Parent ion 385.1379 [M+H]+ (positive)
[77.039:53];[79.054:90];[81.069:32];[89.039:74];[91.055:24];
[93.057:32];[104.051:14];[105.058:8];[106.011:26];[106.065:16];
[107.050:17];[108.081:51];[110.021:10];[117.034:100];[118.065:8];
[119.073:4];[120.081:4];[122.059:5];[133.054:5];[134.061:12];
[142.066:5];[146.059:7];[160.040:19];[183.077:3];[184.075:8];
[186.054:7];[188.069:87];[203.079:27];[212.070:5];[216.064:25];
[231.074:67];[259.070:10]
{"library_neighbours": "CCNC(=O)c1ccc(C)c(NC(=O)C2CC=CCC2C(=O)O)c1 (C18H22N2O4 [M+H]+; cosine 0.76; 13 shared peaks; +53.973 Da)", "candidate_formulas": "C13H22F6N2O2S (0.0 ppm), C10H21ClF4N6O3 (+1.7 ppm), C18H19F3N2O4 (+2.4 ppm), C12H21F5N2O6 (-3.5 ppm), C16H27ClF2N2S2 (+8.8 ppm); 132 CHNOPSFCl formulas within 10 ppm", "formula": "C18H19F3N2O4", "smiles": "c1(C(=O)NCC(F)(F)F)ccc(C)c(NC(=O)C2CC=CCC2C(=O)O)c1", "instrument": "Bruker timsTOF Pro 2", "collision_energy": "60 eV", "ccs": "192.5"}
